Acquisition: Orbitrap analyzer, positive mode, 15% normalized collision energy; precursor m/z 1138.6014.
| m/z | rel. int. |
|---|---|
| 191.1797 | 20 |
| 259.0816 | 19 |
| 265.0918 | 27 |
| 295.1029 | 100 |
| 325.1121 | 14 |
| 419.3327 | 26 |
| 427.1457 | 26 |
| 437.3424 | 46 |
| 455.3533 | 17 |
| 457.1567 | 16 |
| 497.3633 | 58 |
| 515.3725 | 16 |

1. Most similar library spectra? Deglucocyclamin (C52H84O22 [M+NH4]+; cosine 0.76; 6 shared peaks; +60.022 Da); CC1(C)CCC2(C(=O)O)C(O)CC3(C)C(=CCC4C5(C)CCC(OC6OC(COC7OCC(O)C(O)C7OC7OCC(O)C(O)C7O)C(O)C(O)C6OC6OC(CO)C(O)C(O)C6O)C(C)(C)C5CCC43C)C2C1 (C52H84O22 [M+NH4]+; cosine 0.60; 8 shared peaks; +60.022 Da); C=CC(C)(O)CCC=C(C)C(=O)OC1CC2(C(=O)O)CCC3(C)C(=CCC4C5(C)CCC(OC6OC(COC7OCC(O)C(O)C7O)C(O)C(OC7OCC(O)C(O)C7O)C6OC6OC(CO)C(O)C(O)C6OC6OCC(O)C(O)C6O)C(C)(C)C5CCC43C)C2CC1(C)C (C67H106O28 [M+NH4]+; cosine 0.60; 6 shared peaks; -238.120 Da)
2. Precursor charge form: [M+NH4]+
3. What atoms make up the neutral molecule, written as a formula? C54H88O24
4. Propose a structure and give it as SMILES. CC(=O)OC1CC(C)(C)CC2C13C(O)CC1(C)C4(C)CCC5C(C)(C)C(OC6OCC(OC7OC(CO)C(O)C(O)C7OC7OCC(O)C(O)C7O)C(O)C6OC6OC(CO)C(O)C(O)C6O)CCC5(C)C4CCC21OC3O
5. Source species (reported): Anagallis arvensis
